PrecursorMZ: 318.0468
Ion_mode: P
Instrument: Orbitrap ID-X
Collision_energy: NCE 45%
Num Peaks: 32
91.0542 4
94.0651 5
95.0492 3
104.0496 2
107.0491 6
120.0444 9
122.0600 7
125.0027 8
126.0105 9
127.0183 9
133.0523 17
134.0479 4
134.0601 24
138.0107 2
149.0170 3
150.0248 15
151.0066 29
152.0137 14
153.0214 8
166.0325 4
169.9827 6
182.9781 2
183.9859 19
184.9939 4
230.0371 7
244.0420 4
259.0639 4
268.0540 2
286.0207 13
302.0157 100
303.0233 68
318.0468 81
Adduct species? [M+H]+. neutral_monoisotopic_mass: 317.0390. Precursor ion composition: C15H13ClN3OS+. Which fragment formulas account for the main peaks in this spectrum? 303.0233 C14H10ClN3OS+, 302.0157 C14H9ClN3OS+, 286.0207 C14H9ClN3S+, 107.0491 C7H7O+, 91.0542 C7H7+. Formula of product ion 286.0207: C14H9ClN3S+. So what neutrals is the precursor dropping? CH3 (a methyl radical) to 303.0233; CH4O (methanol) to 286.0207. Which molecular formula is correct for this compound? C15H12ClN3OS. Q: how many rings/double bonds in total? 11. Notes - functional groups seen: methoxy, benzene ring, aryl chloride. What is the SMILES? COc1ccccc1-c1n[nH]c(=S)n1-c1ccc(Cl)cc1. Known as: 4-(4-chlorophenyl)-5-(2-methoxyphenyl)-4H-1,2,4-triazole-3-thiol.
